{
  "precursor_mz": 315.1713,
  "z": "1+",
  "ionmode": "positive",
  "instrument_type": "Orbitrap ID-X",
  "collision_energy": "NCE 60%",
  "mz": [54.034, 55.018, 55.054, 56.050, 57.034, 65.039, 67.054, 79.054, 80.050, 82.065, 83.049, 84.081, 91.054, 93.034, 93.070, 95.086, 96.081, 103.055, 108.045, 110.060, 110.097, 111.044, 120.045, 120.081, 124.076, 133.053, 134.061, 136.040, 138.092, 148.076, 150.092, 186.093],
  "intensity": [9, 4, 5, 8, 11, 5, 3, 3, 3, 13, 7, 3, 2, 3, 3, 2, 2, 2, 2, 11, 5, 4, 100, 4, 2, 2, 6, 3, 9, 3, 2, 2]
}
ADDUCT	[M+H]+
NEUTRAL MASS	314.1630
PRECURSOR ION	C18H23N2O3+
FRAGMENTS	138.092 C8H12NO+, 120.045 C7H6NO+, 110.060 C6H8NO+, 83.049 C5H7O+, 82.065 C5H8N+, 57.034 C3H5O+, 56.050 C3H6N+, 54.034 C3H4N+
FORMULA	C18H22N2O3
RDBE	9
GROUPS	amide; benzene ring
SMILES	N1(C(=O)Cc2c(CC)noc2CC)c2ccccc2OCC1C
